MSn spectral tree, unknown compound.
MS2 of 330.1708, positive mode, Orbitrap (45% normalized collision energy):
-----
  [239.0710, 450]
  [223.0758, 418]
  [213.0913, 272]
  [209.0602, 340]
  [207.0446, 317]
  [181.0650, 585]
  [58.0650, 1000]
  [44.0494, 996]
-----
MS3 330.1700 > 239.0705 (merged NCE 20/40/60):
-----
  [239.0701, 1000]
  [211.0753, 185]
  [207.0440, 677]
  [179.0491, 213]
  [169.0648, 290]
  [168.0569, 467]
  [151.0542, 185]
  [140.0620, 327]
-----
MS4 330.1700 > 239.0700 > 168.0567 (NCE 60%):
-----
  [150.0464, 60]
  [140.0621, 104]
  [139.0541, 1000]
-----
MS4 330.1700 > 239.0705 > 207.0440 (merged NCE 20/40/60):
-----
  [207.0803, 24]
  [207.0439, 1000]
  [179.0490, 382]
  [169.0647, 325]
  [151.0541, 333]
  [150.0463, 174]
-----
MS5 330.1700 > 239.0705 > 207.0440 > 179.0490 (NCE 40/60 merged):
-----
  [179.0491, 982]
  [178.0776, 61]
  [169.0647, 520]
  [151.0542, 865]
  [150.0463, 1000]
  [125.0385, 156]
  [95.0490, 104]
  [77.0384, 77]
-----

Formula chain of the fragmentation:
C19H24NO4+ -(C4H13NO)-> C15H11O3+ -(C3H3O2)-> C12H8O+
C19H24NO4+ -(C4H13NO)-> C15H11O3+ -(CH4O)-> C14H7O2+ -(CO)-> C13H7O+
{"adduct": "[M+H]+", "formula": "C19H23NO4", "class": "Alkaloids and derivatives > Morphinans", "smiles": "COC1=CC2C3Cc4ccc(OC)c(O)c4C2(CCN3C)CC1=O", "name": "Sinomenine"}
